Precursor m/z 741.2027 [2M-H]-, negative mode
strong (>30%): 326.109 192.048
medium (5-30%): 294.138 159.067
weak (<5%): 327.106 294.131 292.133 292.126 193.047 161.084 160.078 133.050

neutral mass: 371.1052
formula: C17H17N5O3S
fragments: 326.109 C16H16N5OS-
groups: carboxylic acid, amide, thioether, benzene ring, pyrimidine
smiles: Cc1nc2nc(SCc3ccc(C(N)=O)cc3)nn2c(C)c1CC(=O)O
instrument: Bruker timsTOF Pro 2
collision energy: 60 eV
ccs: 251.2
